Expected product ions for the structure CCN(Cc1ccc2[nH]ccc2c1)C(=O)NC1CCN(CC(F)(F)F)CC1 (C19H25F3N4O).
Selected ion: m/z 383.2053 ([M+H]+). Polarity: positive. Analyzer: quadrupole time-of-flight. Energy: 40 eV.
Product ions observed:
S over 30%: [130.066]
M 5 to 30%: [166.085	209.091]
Ion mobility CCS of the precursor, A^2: 186.7
